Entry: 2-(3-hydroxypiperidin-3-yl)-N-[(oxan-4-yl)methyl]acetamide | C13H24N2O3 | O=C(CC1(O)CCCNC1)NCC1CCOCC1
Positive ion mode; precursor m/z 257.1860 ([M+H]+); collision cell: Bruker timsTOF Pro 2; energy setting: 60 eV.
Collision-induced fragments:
strong (>30%): 96.081 [C6H10N+]
medium (5-30%): 77.039 [C6H5+] 79.055 [C6H7+] 80.050 [C5H6N+] 81.057 [C5H7N+]
weak (<5%): 81.070 [C6H9+] 94.066 [C6H8N+] 99.081 [C6H11O+]
